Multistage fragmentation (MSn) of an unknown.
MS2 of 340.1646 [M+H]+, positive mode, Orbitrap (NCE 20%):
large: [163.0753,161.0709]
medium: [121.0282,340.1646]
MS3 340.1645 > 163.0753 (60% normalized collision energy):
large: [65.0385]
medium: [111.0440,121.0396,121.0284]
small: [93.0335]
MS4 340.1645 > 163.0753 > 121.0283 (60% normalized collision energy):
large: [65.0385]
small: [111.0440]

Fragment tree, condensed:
C19H22N3O3+ -(C9H11N3O)-> C10H11O2+ -(C3H6)-> C7H5O2+
- Suggest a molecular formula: C19H21N3O3
- Report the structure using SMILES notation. CC(C)Oc1ccc(C(=O)NCc2cc(-c3ccco3)n(C)n2)cc1
